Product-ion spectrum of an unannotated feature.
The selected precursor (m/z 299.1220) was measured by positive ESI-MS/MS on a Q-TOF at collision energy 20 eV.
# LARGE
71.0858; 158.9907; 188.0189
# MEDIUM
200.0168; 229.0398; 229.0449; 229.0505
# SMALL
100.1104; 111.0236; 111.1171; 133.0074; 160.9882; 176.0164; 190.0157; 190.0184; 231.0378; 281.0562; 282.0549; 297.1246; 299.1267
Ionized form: [M+H]+
Which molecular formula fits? C14H19FN2O2S
Proposed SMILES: CC(C)(C)CN(CCC#N)S(=O)(=O)c1ccccc1F
